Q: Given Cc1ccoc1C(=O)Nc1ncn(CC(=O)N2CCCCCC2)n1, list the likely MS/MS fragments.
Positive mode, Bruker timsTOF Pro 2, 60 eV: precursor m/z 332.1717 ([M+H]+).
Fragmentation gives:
strong (>30%): 98.097 [C6H12N+] 109.029 [C6H5O2+]
medium (5-30%): 81.070 [C6H9+] 107.037 [C4H3N4+] 112.112 [C7H14N+] 135.055
weak (<5%): 83.049 [C5H7O+] 314.161 [C16H20N5O2+]
Collision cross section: 184.4
